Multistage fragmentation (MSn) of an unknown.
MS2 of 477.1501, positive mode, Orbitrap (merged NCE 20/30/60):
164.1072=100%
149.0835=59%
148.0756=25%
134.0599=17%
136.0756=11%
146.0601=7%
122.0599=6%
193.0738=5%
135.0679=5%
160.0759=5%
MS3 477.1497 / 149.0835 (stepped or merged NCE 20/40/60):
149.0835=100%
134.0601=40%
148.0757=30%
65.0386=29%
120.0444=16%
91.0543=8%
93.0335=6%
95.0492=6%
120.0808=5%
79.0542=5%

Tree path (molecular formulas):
C22H25N2O10+, minus C13H14NO9 gives C9H11NO+
{"adduct": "[M+H]+", "formula": "C22H24N2O10", "class": "Carboxylic acids and derivatives / Tetracarboxylic acids and derivatives", "name": "BAPTA", "smiles": "O=C(O)CN(CC(=O)O)c1ccccc1OCCOc1ccccc1N(CC(=O)O)CC(=O)O"}
